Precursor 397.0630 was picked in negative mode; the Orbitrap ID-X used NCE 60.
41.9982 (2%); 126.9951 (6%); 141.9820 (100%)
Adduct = [M-H]-
Formula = C17H19ClN2O5S
Fragments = 126.9951 C6H4ClO-
Diagnostic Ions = 41.9982 = cyanate
Smiles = COCC(C)Oc1ccc(Cl)cc1S(=O)(=O)NC(=O)c1ccnc(C)c1
